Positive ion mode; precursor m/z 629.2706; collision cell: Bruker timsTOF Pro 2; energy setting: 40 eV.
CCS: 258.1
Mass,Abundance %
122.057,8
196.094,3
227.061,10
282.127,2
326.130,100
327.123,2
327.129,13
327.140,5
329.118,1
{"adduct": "[2M+Na]+", "formula": "C16H21N3OS", "fragments": "326.130 C16H21N3NaOS+; 122.057 C5H9NNaO+", "smiles": "Cc1cc(C)cc(-n2ccnc2SC(C)C(=O)N(C)C)c1"}
